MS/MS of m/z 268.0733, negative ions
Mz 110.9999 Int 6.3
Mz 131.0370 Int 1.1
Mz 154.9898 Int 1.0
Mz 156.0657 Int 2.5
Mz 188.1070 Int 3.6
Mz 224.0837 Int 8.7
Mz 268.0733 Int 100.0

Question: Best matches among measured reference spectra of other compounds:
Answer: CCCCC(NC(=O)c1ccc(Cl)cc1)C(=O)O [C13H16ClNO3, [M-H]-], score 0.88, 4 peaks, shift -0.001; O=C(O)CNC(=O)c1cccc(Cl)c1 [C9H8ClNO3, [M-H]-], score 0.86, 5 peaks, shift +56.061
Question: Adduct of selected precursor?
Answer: [M-H]-
Question: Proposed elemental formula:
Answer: C13H16ClNO3
Question: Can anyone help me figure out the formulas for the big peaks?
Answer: 224.0837 C12H15ClNO-; 188.1070 C12H14NO-; 110.9999 C6H4Cl-
Question: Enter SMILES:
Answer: CC(C)CC(NC(=O)c1ccccc1Cl)C(=O)O
Question: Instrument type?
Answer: Orbitrap ID-X
Question: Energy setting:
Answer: 20% (normalized)
